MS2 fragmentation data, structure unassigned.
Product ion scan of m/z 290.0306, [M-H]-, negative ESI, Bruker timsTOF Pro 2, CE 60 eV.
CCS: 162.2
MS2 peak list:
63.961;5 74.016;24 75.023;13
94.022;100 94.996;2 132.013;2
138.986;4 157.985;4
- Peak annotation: 94.022 C6H3F-, 75.023 C6H3-, 74.016 C6H2-
- m/z 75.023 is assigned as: C6H3-
- Neutral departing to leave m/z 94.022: C5H7FNO4S
- Give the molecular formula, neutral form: C11H11F2NO4S
- Functional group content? carboxylic acid; sulfonamide; benzene ring; pyrrolidine; aryl fluoride
- What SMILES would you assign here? O=S(=O)(c1ccc(C(=O)O)c(F)c1)N1CCC(F)C1
